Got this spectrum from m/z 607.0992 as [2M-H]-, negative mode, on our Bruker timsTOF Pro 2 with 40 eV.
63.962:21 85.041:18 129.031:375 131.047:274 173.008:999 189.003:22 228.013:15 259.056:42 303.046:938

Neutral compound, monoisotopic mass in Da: 304.0529. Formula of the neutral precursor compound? C11H13FN2O5S. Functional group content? carboxylic acid, amide, sulfonamide, benzene ring, aryl fluoride. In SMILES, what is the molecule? OC(=O)CNC(=O)CNS(=O)(=O)Cc1ccc(F)cc1.
